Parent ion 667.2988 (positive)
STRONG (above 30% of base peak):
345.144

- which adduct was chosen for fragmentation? [2M+Na]+
- Molecular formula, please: C17H18N6O
- Count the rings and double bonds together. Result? 12
- Instrument: Bruker timsTOF Pro 2
- CE: 20 eV
- Collision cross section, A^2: 269.0
